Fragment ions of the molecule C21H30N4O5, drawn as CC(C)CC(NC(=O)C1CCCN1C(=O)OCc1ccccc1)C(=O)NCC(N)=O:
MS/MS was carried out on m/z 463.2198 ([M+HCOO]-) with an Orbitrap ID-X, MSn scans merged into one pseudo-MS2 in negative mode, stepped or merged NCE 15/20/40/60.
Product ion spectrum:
• (41.9982, 38) CNO-
• (82.0659, 8) C5H8N-
• (99.0195, 61) C3H3N2O2-
• (113.0716, 4) C5H9N2O-
• (139.0505, 100) C6H7N2O2-
• (181.1338, 5) C10H17N2O-
• (209.1284, 16) C11H17N2O2-
• (309.1546, 81)
